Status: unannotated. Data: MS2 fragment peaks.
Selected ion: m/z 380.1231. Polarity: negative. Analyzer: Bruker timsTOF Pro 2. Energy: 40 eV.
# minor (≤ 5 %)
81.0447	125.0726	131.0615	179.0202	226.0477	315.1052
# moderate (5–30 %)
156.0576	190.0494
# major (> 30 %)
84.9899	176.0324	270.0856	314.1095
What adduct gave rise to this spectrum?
[M+HCOO]-
Molecule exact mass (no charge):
335.1257
Annotate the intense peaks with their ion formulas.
314.1095 C14H15F3N3O2-; 270.0856 C12H11F3N3O-; 176.0324 C7H5F3NO-; 84.9899 CF3O-; 81.0447 C4H5N2-
Which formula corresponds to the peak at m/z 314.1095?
C14H15F3N3O2-
Which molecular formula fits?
C14H17F4N3O2
Best-matching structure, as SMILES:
O=C(NCCF)NC1CCN(c2cccc(OC(F)(F)F)c2)C1
